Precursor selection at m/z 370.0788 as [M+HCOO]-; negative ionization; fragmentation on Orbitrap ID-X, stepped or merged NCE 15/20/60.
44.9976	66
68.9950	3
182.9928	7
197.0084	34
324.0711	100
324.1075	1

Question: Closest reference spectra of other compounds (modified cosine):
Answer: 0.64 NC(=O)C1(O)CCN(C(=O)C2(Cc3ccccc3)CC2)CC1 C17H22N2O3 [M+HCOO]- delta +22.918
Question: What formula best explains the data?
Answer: C12H15ClF3N3O2
Question: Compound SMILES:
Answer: Cc1c(Cl)c(C(F)(F)F)nn1CC(=O)NCC1CCCO1
